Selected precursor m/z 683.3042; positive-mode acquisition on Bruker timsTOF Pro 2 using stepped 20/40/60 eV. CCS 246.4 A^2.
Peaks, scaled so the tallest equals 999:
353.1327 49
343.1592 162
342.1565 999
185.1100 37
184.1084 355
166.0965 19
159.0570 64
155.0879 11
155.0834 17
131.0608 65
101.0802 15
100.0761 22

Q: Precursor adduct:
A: [2M+H]+
Q: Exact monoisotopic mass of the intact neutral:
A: 341.1488
Q: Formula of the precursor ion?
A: C34H39N10O6+
Q: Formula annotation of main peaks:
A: 342.1565 C17H20N5O3+; 184.1084 C8H14N3O2+; 159.0570 C9H7N2O+; 131.0608 C8H7N2+
Q: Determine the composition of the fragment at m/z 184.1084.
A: C8H14N3O2+
Q: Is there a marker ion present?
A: 100.0761 = methylene-morpholinium
Q: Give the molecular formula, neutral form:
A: C17H19N5O3
Q: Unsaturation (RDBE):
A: 11
Q: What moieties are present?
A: amide, benzene ring, morpholine, pyrazole
Q: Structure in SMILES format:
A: Cc1nnc(C2CN(C(=O)Cc3ccc4cn[nH]c4c3)CC(C)O2)o1
